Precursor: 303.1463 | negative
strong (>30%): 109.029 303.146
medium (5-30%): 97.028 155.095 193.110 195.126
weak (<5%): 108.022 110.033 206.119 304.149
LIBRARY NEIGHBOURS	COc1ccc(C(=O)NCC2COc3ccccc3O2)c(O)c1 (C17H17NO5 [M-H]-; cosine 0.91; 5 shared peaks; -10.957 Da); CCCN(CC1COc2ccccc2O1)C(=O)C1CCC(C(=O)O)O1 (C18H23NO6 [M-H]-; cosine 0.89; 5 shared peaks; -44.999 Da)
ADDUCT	[M-H]-
CANDIDATE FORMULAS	C15H20N4O3 (+0.1 ppm), C7H22ClFN8O2 (-0.8 ppm), C13H25N2O4P (-5.3 ppm); 21 CHNOPSFCl formulas within 10 ppm
FORMULA	C15H20N4O3
FRAGMENTS	195.126 C9H15N4O-, 193.110 C9H13N4O-, 109.029 C6H5O2-
SMILES	C(C)CN(Cc1nc(=O)[nH][nH]1)CC1COc2ccccc2O1
NAME	5-({[(2,3-dihydro-1,4-benzodioxin-2-yl)methyl](propyl)amino}methyl)-2,3-dihydro-1H-1,2,4-triazol-3-one
INSTRUMENT	Bruker timsTOF Pro 2
COLLISION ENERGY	20 eV
CCS	188.9
